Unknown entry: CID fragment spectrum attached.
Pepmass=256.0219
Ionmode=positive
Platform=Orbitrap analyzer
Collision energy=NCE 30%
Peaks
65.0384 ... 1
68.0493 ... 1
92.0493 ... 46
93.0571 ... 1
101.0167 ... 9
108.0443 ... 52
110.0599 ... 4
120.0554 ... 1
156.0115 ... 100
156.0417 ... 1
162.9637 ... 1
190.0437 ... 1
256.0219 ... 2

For [M+H]+ the neutral molecule weighs 256.0219 - 1.0073 = 255.0146.
Even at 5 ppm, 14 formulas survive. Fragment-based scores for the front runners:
C6H10FN3O3S2 -0.5 ppm, 99%
C7H14NO3PS2 -2.5 ppm, 94%
C7H3F2N7S +3.0 ppm, 47%
C9H9N3O2S2 +3.9 ppm, 99%
C7H6N5O4P -4.4 ppm, 47%
Tied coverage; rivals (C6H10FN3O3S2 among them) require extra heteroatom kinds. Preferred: C9H9N3O2S2, +3.9 ppm, RDBE 7.
Annotated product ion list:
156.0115 C6H6NO2S+, loss of C3H4N2S
101.0167 C3H5N2S+, loss of C6H5NO2S
92.0493 C6H6N+, loss of C3H4N2O2S2
The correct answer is sulfathiazole, C9H9N3O2S2, SMILES Nc1ccc(S(=O)(=O)Nc2nccs2)cc1.
